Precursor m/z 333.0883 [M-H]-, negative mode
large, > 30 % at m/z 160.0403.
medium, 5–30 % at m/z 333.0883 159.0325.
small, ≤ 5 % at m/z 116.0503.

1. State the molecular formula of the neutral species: C19H14N2O4
2. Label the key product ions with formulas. 160.0403 C9H6NO2-; 159.0325 C9H5NO2-; 116.0503 C8H6N-
3. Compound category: Indolyl carboxylic acids and derivatives
4. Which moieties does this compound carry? carboxylic acid, imide, benzene ring, indole
5. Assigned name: phathalic-anhydride L-tryptophan
6. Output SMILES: O=C(O)C(Cc1c[nH]c2ccccc12)N1C(=O)c2ccccc2C1=O
7. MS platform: Orbitrap ID-X
8. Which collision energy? NCE 15
